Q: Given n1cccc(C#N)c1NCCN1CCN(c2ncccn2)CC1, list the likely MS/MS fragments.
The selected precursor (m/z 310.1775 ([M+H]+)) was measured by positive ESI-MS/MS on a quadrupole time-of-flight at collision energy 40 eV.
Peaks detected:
strong (>30%): 146.0719
medium (5-30%): 148.0872 122.0717 119.0608
weak (<5%): 105.0453 120.0579 78.0338
